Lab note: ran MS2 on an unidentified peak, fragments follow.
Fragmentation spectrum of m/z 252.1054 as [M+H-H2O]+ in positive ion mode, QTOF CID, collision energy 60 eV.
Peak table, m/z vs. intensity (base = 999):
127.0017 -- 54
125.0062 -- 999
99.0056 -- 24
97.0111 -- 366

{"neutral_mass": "269.1086", "precursor_ion": "C13H18NO2S+", "fragments": "125.0062 C6H5OS+; 97.0111 C5H5S+", "formula": "C13H19NO3S", "rdbe": "5", "groups": "carboxylic acid; amide; thiophene", "smiles": "CCC(CC)(CNC(=O)c1sccc1C)C(=O)O"}
